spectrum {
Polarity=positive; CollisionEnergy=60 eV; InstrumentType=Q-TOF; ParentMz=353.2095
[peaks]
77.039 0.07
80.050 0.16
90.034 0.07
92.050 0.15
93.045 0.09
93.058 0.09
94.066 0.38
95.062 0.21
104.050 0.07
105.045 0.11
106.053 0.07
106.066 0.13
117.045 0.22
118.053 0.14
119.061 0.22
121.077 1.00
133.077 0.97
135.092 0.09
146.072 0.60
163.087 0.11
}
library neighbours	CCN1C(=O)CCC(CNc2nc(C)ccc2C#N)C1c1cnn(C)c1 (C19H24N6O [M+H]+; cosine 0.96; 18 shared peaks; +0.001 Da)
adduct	[M+H]+
neutral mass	352.2012
formula	C19H24N6O
smiles	CCN1C(=O)CCC(CNc2nccc(C)c2C#N)C1c1cnn(C)c1
